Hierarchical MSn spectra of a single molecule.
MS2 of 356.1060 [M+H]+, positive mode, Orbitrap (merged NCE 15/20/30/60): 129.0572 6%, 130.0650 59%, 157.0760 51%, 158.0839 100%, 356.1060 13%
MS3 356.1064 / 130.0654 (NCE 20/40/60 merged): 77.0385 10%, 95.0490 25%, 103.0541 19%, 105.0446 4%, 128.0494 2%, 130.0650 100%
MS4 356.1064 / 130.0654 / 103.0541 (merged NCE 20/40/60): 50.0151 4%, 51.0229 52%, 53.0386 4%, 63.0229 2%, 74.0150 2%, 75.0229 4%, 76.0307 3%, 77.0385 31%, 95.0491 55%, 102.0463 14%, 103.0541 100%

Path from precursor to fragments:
C18H18N3O3S+, minus C9H10N2O3S gives C9H8N+, minus CHN gives C8H7+
Empirical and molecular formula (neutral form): C18H17N3O3S. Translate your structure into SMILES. CNC(=O)c1ccc(S(=O)(=O)N(C)c2cccc3cccnc23)cc1.
